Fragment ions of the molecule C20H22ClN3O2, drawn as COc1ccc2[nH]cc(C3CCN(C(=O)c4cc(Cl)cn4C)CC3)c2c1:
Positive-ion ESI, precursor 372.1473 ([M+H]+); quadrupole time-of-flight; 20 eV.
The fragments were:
128.026 4
142.006 100 C6H5ClNO+
202.087 4
212.108 14 C14H14NO+
225.079 6 C11H14ClN2O+
229.098 5
239.116 2 C15H15N2O+
257.129 39
372.148 54 C20H23ClN3O2+
